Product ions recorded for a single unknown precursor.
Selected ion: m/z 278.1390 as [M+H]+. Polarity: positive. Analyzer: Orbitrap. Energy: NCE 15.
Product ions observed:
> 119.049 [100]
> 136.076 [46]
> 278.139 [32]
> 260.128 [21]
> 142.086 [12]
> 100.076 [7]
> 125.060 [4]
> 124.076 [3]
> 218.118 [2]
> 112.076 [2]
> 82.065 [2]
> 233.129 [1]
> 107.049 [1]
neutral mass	277.1314
precursor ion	C15H20NO4+
formula	C15H19NO4
groups	carboxylic acid; amide; benzene ring
smiles	Cc1ccc(C(=O)NC2(CC(=O)O)CCOCC2)cc1
